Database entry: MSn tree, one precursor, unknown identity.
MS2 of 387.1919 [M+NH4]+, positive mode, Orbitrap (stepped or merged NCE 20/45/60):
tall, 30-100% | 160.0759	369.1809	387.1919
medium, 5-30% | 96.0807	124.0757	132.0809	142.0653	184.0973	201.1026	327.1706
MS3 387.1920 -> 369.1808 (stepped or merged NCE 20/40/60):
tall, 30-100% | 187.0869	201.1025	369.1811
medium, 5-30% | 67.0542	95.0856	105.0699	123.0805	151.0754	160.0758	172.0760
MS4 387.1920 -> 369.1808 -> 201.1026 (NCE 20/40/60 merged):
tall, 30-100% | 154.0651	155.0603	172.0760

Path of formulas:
C21H27N2O5+ -(H2O)-> C21H25N2O4+
Question: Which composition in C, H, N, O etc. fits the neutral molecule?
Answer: C21H23NO5
Question: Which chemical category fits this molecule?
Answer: Organoheterocyclic compounds > Benzazepines
Question: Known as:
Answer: Fumaritridine
Question: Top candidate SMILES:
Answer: COc1cc2c(cc1O)C1(OC)Cc3ccc4c(c3C1N(C)CC2)OCO4
